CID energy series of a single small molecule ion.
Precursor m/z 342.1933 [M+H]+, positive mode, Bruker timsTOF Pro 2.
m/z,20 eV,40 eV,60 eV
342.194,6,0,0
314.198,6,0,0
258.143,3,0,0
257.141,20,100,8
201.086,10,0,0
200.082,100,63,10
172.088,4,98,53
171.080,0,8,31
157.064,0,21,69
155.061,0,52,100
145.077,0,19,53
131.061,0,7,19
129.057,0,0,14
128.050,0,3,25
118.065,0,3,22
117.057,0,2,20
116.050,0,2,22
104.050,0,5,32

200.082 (C11H10N3O+) rules the low-energy spectrum, and 155.061 (C10H7N2+) rules the high-energy one.
FORMULA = C18H23N5O2
SMILES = CN1CCN(C(=O)c2cccc(Nc3cnn(C)c3)c2)C(C)(C)C1=O
